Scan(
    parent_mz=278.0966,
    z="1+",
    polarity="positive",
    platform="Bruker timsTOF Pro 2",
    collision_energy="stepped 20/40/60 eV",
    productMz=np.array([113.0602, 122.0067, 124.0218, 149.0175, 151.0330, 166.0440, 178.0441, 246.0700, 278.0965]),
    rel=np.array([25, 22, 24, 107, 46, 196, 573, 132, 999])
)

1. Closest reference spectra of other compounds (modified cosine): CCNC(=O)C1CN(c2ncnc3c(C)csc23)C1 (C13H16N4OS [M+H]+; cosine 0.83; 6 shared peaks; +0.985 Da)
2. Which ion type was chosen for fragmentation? [M+H]+
3. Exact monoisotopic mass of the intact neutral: 277.0885
4. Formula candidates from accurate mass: C11H9F2N7 (+2.1 ppm), C13H15N3O2S (+3.0 ppm), C10H13F2N3O4 (+6.9 ppm); 31 CHNOPSFCl formulas within 10 ppm
5. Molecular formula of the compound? C13H15N3O2S
6. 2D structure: COC(=O)C1(CNc2ncnc3c(C)csc23)CC1
